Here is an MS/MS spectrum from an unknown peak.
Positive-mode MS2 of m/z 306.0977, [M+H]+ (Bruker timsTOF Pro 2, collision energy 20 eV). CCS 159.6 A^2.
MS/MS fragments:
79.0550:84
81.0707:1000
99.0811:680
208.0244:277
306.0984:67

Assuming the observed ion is [M+H]+, M is 306.0977 - 1.0073 = 305.0904 Da.
Candidate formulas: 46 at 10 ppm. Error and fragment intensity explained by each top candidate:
C16H19NOS2 -1.3 ppm, 100%
C11H11F4N5O +1.5 ppm, 100%
C15H15NO6 +1.6 ppm, 100%
C13H17F2NO3S +2.3 ppm, 100%
C16H11N5O2 -2.8 ppm, 100%
On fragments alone C13H17F2NO3S and C15H15NO6 are a draw. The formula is C13H17F2NO3S (+2.3 ppm, RDBE 5).
Main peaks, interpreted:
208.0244 C7H8F2NO2S+, loss of C6H10O
99.0811 C6H11O+, loss of C7H7F2NO2S
81.0707 C6H9+, loss of C7H9F2NO3S
It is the C13H17F2NO3S compound drawn as O=S(=O)(c1ccccc1NC1CCCOCC1)C(F)F.
